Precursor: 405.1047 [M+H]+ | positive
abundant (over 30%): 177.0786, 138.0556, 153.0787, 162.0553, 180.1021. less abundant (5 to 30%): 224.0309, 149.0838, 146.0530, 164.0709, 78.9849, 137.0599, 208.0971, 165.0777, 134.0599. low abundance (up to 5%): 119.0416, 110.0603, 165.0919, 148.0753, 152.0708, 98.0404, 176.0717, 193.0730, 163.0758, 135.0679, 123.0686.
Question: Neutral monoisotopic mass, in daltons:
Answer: 404.0966
Question: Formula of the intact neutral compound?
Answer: C15H18F2N4O5S
Question: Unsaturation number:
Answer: 8
Question: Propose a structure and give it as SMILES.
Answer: COc1ccc(NC(=O)C(C)n2nc(C(F)F)c(S(C)(=O)=O)n2)cc1OC
Question: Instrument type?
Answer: Bruker timsTOF Pro 2
Question: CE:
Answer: 40 eV
Question: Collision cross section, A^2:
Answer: 190.8
